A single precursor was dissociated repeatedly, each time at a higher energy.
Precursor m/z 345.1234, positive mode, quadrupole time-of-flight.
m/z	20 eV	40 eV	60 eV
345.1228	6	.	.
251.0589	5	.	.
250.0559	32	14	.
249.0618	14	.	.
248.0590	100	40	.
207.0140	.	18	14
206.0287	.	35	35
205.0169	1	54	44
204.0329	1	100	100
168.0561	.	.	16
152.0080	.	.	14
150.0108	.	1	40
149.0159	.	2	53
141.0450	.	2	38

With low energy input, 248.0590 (C12H11ClN3O+) is the prominent product ion; with high energy input, 204.0329 (C10H7ClN3+) is.
Precursor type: [M+H]+. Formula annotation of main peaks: 248.0590 C12H11ClN3O+; 205.0169 C10H6ClN2O+; 204.0329 C10H7ClN3+; 168.0561 C10H6N3+; 141.0450 C9H5N2+. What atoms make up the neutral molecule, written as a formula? C16H17ClN6O. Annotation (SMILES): CCc1nncn1CCNC(=O)c1cc(-c2ccccc2Cl)[nH]n1. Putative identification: 5-(2-chlorophenyl)-N-[2-(3-ethyl-4H-1,2,4-triazol-4-yl)ethyl]-1H-pyrazole-3-carboxamide.
